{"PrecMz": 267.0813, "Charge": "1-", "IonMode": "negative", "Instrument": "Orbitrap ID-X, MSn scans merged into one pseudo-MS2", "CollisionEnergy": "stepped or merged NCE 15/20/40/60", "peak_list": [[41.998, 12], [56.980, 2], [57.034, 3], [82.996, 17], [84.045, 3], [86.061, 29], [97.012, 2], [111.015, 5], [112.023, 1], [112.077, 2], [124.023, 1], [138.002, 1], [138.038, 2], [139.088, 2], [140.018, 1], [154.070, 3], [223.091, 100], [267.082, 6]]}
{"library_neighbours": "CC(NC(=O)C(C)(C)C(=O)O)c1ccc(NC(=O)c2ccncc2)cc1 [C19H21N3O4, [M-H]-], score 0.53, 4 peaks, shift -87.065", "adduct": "[M-H]-", "formula": "C12H16N2O3S", "smiles": "CC1(C)C(=O)NCCN1Cc1ccsc1C(=O)O", "name": "3-[(2,2-dimethyl-3-oxopiperazin-1-yl)methyl]thiophene-2-carboxylic acid"}
